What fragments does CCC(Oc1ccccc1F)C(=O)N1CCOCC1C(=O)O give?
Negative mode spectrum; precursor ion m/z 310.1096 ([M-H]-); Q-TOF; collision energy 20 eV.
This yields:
dominant, over 30%: m/z 111.025, 197.062
intermediate, 5 to 30%: m/z 177.056, 179.051, 85.028
minor, up to 5%: m/z 310.110, 149.060
CCS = 181.3
